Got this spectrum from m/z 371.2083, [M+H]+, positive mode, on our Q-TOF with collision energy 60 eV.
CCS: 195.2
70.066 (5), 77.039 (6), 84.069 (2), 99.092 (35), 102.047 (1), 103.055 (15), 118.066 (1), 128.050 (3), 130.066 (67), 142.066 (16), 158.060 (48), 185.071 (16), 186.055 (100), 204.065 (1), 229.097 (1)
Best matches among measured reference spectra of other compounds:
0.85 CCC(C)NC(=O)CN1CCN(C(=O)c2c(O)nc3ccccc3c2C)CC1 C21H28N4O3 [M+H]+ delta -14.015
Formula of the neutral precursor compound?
C20H26N4O3
Are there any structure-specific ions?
77.039 = phenyl
Suggested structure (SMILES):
Cc1cccc2c(O)c(C(=O)N3CCN(CC(=O)NC(C)C)CC3)cnc12
